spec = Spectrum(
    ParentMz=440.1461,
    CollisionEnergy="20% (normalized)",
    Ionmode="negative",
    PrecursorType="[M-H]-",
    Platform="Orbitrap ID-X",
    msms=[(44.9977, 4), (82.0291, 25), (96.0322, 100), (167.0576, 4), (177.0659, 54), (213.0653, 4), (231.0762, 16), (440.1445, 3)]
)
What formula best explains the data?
C22H23N3O7
Any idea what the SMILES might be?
COc1cc(NC(=O)C2C3C=CC4(CN(c5cc(C)on5)C(=O)C24)O3)cc(OC)c1OC
